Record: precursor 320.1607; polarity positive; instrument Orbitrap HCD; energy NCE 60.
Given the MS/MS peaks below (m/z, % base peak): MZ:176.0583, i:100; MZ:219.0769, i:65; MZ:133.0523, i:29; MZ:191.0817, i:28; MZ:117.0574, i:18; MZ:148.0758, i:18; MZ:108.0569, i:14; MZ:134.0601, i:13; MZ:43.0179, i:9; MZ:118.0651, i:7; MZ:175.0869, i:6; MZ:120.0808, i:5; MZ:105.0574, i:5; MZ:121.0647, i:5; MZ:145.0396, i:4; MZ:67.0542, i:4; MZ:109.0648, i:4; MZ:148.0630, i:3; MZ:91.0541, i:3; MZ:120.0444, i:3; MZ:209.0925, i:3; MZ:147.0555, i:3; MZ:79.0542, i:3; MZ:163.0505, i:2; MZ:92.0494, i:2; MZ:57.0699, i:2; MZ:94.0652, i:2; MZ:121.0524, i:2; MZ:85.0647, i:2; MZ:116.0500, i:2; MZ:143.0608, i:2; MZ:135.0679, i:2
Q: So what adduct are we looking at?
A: [M+H]+
Q: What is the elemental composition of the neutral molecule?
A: C16H21N3O4
Q: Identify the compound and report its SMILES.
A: COc1ccc(C(=O)NC2(C)CCOC2)cc1N1CCNC1=O
